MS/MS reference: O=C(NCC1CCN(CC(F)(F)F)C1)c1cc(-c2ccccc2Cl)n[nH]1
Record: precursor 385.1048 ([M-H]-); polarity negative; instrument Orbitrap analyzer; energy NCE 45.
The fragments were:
{"peak_mz": [40.0190,65.0143,112.9857,135.9959,141.0460,177.0226,385.1072],
 "int": [27,63,5,19,18,100,11]}
